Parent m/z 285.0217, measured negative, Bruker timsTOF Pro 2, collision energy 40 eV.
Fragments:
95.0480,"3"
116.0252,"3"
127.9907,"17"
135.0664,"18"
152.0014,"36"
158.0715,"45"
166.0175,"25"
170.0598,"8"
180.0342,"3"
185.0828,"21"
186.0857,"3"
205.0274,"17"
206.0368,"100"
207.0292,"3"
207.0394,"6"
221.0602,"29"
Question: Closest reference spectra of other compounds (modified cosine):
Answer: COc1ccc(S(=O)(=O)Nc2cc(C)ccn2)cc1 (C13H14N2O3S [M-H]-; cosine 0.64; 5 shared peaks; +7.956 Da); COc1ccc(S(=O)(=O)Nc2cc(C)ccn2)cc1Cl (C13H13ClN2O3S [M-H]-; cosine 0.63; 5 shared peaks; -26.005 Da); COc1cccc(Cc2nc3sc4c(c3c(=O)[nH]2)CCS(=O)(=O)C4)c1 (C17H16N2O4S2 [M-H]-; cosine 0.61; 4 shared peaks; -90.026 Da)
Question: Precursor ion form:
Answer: [M-H]-
Question: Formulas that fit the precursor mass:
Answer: C10H11ClN4O2S (-0.5 ppm), C7H9ClF2N4O4 (+3.3 ppm), C15H10O4S (-3.5 ppm); 52 CHNOPSFCl formulas within 10 ppm
Question: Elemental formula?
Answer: C10H11ClN4O2S
Question: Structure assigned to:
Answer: 5-chloro-2-[(5-ethyl-1H-1,2,4-triazol-3-yl)methanesulfonyl]pyridine
Question: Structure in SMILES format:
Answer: CCc1nc(CS(=O)(=O)c2ccc(Cl)cn2)n[nH]1
